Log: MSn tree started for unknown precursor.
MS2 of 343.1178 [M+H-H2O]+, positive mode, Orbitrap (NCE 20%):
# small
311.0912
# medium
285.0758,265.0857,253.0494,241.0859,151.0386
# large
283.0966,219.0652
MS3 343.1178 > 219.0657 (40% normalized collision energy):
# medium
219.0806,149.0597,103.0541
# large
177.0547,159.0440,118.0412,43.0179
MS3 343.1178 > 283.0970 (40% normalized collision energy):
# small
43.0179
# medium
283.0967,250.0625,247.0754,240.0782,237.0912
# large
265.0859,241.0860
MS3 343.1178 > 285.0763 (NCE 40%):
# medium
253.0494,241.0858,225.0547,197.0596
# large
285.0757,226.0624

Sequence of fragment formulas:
C19H19O6+ -(C7H8O2)-> C12H11O4+
C19H19O6+ -(C2H4O2)-> C17H15O4+
C19H19O6+ -(C3H6O)-> C16H13O5+
formula: C19H20O7
smiles: COC(=O)C1C(CC(C)=O)C=CC(O)C12Oc1cc(C)cc(O)c1C2=O
